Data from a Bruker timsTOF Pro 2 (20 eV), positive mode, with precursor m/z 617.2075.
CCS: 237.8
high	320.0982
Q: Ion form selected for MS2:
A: [2M+Na]+
Q: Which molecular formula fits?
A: C14H14F3N3O
Q: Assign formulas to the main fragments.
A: 320.0982 C14H14F3N3NaO+
